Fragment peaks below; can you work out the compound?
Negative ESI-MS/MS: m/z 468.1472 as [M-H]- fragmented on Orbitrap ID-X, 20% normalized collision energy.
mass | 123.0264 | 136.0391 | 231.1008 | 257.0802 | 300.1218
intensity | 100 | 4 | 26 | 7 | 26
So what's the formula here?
C25H27NO6S
What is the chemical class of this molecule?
Organic acids and derivatives / Carboxylic acids and derivatives
Structure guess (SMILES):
COc1ccc2c(C)c(CCC(=O)NC(CSCc3ccccc3)C(=O)O)c(=O)oc2c1C
Give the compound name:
EiM07-20368
